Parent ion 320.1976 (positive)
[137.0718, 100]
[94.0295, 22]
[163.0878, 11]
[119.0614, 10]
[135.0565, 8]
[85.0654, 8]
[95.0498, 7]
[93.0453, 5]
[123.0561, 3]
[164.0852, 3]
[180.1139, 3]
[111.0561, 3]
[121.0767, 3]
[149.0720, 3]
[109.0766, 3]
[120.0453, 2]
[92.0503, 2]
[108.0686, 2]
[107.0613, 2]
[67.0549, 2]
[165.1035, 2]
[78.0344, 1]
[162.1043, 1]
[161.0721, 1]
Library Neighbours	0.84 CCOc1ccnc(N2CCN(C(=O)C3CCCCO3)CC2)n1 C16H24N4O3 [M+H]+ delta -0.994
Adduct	[M+H]+
Candidate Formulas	C17H25N3O3 (+2.3 ppm), C12H25F4N3O2 (+6.4 ppm), C10H22FN9O2 (+7.1 ppm), C14H26F5NO (-9.8 ppm), C15H24F3N3O (+10.0 ppm); 17 CHNOPSFCl formulas within 10 ppm
Formula	C17H25N3O3
Precursor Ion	C17H26N3O3+
Fragments	163.0878 C9H11N2O+; 137.0718 C7H9N2O+; 135.0565 C7H7N2O+; 119.0614 C7H7N2+; 95.0498 C6H7O+; 94.0295 C5H4NO+; 93.0453 C5H5N2+; 85.0654 C5H9O+
Smiles	CCOc1cccc(N2CCN(C(=O)C3(O)CCCC3)CC2)n1
Instrument	Bruker timsTOF Pro 2
Collision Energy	60 eV
Ccs	178.7
